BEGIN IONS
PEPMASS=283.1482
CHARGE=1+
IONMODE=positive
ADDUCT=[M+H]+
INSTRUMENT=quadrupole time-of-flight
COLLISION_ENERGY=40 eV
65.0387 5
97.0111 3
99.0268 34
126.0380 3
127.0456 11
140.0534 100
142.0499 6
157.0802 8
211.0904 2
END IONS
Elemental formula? C14H22N2O2S. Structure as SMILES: CCOC1CC(C(=O)NCCc2sc(C)nc2C)C1.
